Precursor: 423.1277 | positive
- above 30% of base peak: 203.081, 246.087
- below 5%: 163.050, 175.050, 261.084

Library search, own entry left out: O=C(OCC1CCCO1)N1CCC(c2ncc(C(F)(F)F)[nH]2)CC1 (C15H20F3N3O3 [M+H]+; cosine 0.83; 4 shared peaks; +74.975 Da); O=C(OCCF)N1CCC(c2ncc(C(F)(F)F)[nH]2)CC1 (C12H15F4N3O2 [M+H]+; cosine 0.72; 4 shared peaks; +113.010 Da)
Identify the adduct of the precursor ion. [M+H]+
Formula: C19H17F3N4O4
Candidate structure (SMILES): O=C(NCCCn1nc(-c2ccco2)ccc1=O)Nc1ccc(OC(F)(F)F)cc1
Which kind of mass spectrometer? Orbitrap ID-X
Which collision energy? NCE 30
